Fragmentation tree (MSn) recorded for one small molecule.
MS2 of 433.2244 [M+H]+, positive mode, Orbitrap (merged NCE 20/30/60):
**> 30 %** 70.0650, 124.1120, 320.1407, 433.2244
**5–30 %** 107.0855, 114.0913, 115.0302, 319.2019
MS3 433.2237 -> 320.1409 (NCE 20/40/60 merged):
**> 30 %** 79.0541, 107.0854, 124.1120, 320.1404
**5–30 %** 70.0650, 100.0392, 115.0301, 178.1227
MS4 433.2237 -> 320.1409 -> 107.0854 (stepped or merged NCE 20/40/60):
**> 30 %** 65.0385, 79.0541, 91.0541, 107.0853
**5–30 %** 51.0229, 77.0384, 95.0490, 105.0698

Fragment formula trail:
C22H30FN4O4+ -(C6H11NO)-> C16H19FN3O3+ -(C8H8FN3O3)-> C8H11+
formula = C22H29FN4O4
smiles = O=C(C1CC(=O)N(C2CCOCC2)C1)N1CC2CCCC2(COc2ncc(F)cn2)C1
